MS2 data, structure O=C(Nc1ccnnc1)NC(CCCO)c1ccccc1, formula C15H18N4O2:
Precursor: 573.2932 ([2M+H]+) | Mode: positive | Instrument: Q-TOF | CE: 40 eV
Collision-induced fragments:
96.056, int 1.00
96.060, int 0.33
122.036, int 0.36
131.084, int 0.18
149.098, int 0.46
166.124, int 0.24
287.152, int 0.85
Collision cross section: 261.2
